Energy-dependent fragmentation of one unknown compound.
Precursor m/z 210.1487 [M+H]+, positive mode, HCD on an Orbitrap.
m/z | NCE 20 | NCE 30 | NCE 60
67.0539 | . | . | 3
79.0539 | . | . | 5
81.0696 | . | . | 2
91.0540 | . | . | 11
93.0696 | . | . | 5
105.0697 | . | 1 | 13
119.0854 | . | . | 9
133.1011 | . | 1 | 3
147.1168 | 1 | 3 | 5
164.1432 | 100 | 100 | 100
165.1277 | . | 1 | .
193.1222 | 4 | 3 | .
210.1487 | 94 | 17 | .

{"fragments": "164.1432 C11H18N+", "formula": "C12H19NO2", "smiles": "NC(C(=O)O)C12CC3CC(CC(C3)C1)C2"}
